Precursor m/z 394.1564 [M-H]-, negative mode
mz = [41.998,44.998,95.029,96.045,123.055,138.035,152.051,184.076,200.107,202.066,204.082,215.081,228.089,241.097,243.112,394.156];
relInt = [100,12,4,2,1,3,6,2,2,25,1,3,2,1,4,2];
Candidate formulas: C13H28ClF2N3O6 (+0.5 ppm), C22H22FN3O3 (-2.1 ppm), C13H25N5O9 (-3.9 ppm); 48 CHNOPSFCl formulas within 5 ppm
From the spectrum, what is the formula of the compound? C22H22FN3O3
Peaks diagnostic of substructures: 41.998 = cyanate
Sum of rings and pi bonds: 13
Identify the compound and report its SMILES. Cc1ccc(CN2C(=O)NC3(CCCN(C(=O)c4cccc(F)c4)C3)C2=O)cc1
Instrument: Orbitrap ID-X
Energy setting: 45% (normalized)
